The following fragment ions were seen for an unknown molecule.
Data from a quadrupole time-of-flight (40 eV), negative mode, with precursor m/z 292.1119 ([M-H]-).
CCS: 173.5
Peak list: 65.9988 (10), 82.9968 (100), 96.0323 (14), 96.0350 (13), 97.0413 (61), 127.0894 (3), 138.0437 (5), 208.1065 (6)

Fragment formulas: 97.0413 C4H5N2O-, 96.0323 C4H4N2O-, 82.9968 C4H3S-
Neutral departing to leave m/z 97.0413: C10H13NOS
What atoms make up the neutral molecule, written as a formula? C14H19N3O2S
Structure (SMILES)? C(NCC(=O)Nc1cc(C)no1)(c1cccs1)C(C)C
